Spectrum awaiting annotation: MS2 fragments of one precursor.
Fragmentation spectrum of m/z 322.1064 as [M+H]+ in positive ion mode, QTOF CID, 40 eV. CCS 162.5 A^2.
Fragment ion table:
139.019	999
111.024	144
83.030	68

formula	C14H15F4NO3
smiles	COC1(C(F)(F)F)CCCN(C(=O)c2cccc(O)c2F)C1
name	2-fluoro-3-[3-methoxy-3-(trifluoromethyl)piperidine-1-carbonyl]phenol
